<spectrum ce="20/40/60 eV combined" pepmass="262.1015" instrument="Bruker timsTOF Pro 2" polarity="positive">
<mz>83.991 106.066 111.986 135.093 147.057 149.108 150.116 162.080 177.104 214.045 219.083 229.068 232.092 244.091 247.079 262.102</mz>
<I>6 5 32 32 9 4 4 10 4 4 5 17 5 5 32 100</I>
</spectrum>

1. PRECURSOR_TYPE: [M+H]+
2. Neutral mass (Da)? 261.0936
3. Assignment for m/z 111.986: C4H2NOS+
4. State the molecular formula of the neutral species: C13H15N3OS
5. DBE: 8
6. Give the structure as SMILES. Cc1c(NC(=O)c2cscn2)cccc1N(C)C
